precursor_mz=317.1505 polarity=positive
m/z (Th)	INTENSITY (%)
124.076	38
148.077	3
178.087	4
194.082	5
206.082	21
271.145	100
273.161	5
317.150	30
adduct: [M+H]+
formula: C17H20N2O4
neutral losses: CO2 (carbon dioxide) to 273.161; CH2O2 (formic acid (or H2O + CO)) to 271.145
rdbe: 9
smiles: CC(C)c1cnc(CN2CCOc3ccccc3C2C(=O)O)o1
instrument: Bruker timsTOF Pro 2
collision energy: 20 eV
ccs: 174.7
